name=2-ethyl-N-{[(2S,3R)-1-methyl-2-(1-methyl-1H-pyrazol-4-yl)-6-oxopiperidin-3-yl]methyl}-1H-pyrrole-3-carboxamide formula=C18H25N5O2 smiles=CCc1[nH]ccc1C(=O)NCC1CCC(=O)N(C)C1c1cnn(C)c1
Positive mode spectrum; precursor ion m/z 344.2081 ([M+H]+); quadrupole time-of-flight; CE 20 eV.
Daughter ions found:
122.061:154[C7H8NO+] 133.077:132[C8H9N2+] 175.087:50[C10H11N2O+] 194.129:616[C10H16N3O+] 206.129:999[C11H16N3O+]
Ion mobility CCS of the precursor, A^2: 186.9
